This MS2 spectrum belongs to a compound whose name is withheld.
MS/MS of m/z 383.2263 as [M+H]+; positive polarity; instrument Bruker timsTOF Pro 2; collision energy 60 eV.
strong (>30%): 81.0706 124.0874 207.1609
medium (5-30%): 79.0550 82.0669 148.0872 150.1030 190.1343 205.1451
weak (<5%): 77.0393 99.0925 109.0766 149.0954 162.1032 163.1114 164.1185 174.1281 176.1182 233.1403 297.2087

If [M+H]+ is correct, the neutral compound is 383.2263 - 1.0073 = 382.2190 Da.
For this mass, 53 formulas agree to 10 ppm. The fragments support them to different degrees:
C14H26N10O3 +0.2 ppm, 100%
C21H32ClFN2O +0.8 ppm, 100%
C19H28F2N4O2 +2.6 ppm, 100%
C22H27FN4O +5.6 ppm, 100%
Fragment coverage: C19H28F2N4O2 equals C14H26N10O3. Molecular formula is C19H28F2N4O2 (+2.6 ppm, RDBE 7).
Major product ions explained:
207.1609 C11H19N4+, loss of C8H10F2O2
190.1343 C11H16N3+, loss of C8H13F2NO2
124.0874 C6H10N3+, loss of C13H19F2NO2
82.0669 C5H8N+, loss of C14H21F2N3O2
81.0706 C6H9+, loss of C13H20F2N4O2
This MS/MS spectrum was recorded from O=C(C1CCC(OC(F)F)CC1)N1CCC(c2nnc3n2CCCC3)CC1, which has the formula C19H28F2N4O2.
